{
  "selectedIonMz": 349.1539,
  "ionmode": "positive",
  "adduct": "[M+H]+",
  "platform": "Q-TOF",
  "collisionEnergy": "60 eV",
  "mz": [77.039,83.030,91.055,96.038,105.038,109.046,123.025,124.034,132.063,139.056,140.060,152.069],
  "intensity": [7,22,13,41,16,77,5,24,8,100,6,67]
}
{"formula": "C16H20F4N2O2", "smiles": "COc1cccc(CNC2CCC(C(F)(F)F)N(C(C)=O)C2)c1F"}
